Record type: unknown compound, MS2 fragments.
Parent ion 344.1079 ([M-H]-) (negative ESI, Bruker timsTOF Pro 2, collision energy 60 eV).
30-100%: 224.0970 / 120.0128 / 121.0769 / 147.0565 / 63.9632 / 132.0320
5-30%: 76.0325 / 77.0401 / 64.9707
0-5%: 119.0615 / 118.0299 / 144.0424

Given [M-H]-, one obtains M = 344.1079 + 1.0073 = 345.1152 Da.
Of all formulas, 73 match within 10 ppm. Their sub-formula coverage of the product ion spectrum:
C17H19N3O3S +1.3 ppm, 100%
C14H20FN3O4S -2.0 ppm, 100%
C11H20N7O2PS +4.3 ppm, 99%
C12H19F4N3O2S +5.1 ppm, 90%
Candidate C17H19N3O3S preferred (+1.3 ppm, RDBE 10); candidates such as C14H20FN3O4S achieve the same coverage only with more heteroatom kinds.
Top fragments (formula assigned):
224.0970 C14H12N2O-, loss of C3H6NO2S
147.0565 C8H7N2O-, loss of C9H11NO2S
121.0769 C7H9N2-, loss of C10H9NO3S
120.0128 C3H6NO2S-, loss of C14H12N2O
63.9632 O2S-, loss of C17H18N3O
Portions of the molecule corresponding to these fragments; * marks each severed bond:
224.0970 *c1cccc(C(=O)Nc2ccncc2CC)c1
147.0565 *C(=O)Nc1ccncc1CC
121.0769 *Nc1ccncc1CC
120.0128 *S(=O)(=O)NC1CC1
Best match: CCc1cnccc1NC(=O)c1cccc(S(=O)(=O)NC2CC2)c1 [C17H19N3O3S]
